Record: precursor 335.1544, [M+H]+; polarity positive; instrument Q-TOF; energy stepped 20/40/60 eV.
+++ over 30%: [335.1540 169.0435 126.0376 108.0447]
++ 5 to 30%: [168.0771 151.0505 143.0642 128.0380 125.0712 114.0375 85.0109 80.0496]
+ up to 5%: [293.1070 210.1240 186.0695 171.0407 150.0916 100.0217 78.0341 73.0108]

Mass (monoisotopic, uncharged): 334.1463
Which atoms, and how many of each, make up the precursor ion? C16H23N4O2S+
Which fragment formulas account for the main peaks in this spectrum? 169.0435 C7H9N2OS+, 126.0376 C6H8NS+, 108.0447 C6H6NO+
What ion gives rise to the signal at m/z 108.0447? C6H6NO+
Which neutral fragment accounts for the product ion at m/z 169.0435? C9H14N2O
Which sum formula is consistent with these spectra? C16H22N4O2S
rdbe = 8
Functional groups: urea; pyridine; thiazole
Compound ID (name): 3-[(2,4-dimethyl-1,3-thiazol-5-yl)methyl]-1-[(2-propoxypyridin-3-yl)methyl]urea
Top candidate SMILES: C(C)COc1ncccc1CNC(=O)NCc1sc(C)nc1C
